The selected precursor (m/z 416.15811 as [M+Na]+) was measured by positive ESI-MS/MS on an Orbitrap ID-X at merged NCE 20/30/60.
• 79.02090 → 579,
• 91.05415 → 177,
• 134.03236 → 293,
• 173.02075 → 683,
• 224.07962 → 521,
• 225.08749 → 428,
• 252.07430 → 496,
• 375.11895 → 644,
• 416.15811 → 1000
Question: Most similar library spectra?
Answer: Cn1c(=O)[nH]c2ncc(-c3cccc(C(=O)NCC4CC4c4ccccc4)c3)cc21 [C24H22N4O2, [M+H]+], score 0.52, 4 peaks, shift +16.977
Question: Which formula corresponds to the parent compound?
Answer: C22H23N3O4
Question: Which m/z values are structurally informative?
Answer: 91.05415 = benzyl/tropylium
Question: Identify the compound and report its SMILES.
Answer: C=CCOc1cc(OC)ccc1C(=O)NC(C)c1nc(Cc2ccccc2)no1
